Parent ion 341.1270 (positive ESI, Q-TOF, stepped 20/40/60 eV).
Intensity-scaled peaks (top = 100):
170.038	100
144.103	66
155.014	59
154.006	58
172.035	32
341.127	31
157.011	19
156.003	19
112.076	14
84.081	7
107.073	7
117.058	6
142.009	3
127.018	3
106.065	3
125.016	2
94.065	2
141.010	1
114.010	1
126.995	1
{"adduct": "[M+H]+", "formula": "C16H21ClN2O4", "smiles": "COC(=O)C1CCN(C(=O)CNc2cc(Cl)ccc2OC)CC1"}
